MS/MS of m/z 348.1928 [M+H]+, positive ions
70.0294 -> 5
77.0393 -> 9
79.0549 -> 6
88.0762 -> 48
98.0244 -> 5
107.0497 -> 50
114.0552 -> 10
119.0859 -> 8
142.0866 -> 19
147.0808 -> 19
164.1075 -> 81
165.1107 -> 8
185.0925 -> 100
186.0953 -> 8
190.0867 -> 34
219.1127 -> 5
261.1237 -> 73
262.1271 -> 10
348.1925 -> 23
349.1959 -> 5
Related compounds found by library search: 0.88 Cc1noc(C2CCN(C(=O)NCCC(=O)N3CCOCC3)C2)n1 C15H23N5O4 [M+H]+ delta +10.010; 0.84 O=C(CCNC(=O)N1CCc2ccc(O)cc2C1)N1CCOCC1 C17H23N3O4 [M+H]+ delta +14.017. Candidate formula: C18H25N3O4. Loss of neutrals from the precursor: C4H9NO (morpholine) to 261.1237. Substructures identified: amide; urea; benzene ring; morpholine. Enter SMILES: CC1CN(C(=O)NCCC(=O)N2CCOCC2)Cc2ccccc2O1. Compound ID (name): 2-methyl-N-[3-(morpholin-4-yl)-3-oxopropyl]-2,3,4,5-tetrahydro-1,4-benzoxazepine-4-carboxamide. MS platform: Bruker timsTOF Pro 2. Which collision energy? 20/40/60 eV combined. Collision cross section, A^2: 183.0.
